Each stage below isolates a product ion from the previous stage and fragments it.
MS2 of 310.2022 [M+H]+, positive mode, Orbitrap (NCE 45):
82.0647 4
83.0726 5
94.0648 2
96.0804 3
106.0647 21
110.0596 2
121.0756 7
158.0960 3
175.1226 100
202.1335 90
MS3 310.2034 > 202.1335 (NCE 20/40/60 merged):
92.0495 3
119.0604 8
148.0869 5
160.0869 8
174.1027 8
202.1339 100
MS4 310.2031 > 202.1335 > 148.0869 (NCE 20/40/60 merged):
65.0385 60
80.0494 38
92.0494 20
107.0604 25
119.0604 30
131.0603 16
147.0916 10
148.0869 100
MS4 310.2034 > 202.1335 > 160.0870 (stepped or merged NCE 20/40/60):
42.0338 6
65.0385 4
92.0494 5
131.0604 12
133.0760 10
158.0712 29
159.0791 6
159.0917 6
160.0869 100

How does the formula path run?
C18H24N5+ -(C6H8N2)-> C12H16N3+ -(C4H6)-> C8H10N3+
C18H24N5+ -(C6H8N2)-> C12H16N3+ -(C3H6)-> C9H10N3+
Write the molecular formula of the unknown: C18H23N5
Elucidated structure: c1ccc(CN2CCCC(Nc3ncnc4c3CCC4)C2)nc1
Molecule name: N-{5H,6H,7H-CYCLOPENTA[D]PYRIMIDIN-4-YL}-1-[(PYRIDIN-2-YL)METHYL]PIPERIDIN-3-AMINE
